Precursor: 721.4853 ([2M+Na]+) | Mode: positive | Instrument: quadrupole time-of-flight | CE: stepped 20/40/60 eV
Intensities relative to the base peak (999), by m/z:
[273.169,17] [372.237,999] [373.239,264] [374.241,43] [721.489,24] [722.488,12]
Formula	C18H31N5O2
Fragments	372.237 C18H31N5NaO2+
Smiles	CC(C)CNC(=O)N1CCCC(CC(=O)Nc2cnn(C(C)C)c2)C1
